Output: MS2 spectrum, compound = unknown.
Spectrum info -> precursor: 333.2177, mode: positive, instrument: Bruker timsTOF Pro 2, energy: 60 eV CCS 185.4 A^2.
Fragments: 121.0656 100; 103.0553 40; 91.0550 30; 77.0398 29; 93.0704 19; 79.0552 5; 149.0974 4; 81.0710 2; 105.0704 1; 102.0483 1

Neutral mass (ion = [M+H]+): 333.2177 - 1.0073 = 332.2104 Da.
Accurate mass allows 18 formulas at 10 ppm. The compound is C19H28N2O3 (+1.3 ppm, 7 rings plus double bonds).
Diagnostic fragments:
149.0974 C10H13O+, loss of C9H16N2O2
121.0656 C8H9O+, loss of C11H20N2O2
103.0553 C8H7+, loss of C11H22N2O3
93.0704 C7H9+, loss of C12H20N2O3
91.0550 C7H7+, loss of C12H22N2O3; benzyl/tropylium
79.0552 C6H7+, loss of C13H22N2O3
77.0398 C6H5+, loss of C13H24N2O3; phenyl
Structure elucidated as CCOc1ccc(C(C)NC(=O)NC2CCOC(C3CC3)C2)cc1; its formula is C19H28N2O3.
